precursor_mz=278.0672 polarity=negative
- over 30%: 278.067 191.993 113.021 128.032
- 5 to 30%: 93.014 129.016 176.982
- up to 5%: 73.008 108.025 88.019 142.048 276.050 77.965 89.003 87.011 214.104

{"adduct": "[M-H]-", "candidate_formulas": "C9H9F4N5O (+0.6 ppm), C11H15F2NO3S (+1.5 ppm), C12H8F3N5 (+4.6 ppm), C8H14ClF4N3O (-6.0 ppm), C10H18Cl2F3N (-8.5 ppm); 27 CHNOPSFCl formulas within 10 ppm", "formula": "C11H15F2NO3S", "precursor_ion": "C11H14F2NO3S-", "name": "3,5-difluoro-N-(2-hydroxypentyl)benzene-1-sulfonamide", "smiles": "CCCC(O)CNS(=O)(=O)c1cc(F)cc(F)c1", "instrument": "Bruker timsTOF Pro 2", "collision_energy": "stepped 20/40/60 eV", "ccs": "158.4"}
